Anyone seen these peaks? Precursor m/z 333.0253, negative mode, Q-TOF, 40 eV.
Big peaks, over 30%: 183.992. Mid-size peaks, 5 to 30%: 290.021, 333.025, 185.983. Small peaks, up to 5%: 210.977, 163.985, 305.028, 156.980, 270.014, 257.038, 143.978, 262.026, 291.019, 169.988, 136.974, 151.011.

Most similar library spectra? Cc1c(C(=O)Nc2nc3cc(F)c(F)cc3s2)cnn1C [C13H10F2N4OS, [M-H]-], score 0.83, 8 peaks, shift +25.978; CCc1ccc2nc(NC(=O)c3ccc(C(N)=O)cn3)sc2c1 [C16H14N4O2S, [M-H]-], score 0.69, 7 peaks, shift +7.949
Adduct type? [M-H]-
Candidate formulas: C10H17Cl2FN2O3S (+1.4 ppm), C8H16ClN2O8P (-2.1 ppm), C14H8F2N4O2S (-3.1 ppm), C14H17Cl2O3P (+10.0 ppm); 111 CHNOPSFCl formulas within 10 ppm
Formula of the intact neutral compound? C14H8F2N4O2S
The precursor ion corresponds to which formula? C14H7F2N4O2S-
What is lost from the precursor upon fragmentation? CO (carbon monoxide) to 305.028; CHNO (isocyanic acid) to 290.021
Structure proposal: c1(C(N)=O)ccc(C(=O)Nc2nc3cc(F)c(F)cc3s2)nc1
Identify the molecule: N2-(5,6-difluoro-1,3-benzothiazol-2-yl)pyridine-2,5-dicarboxamide
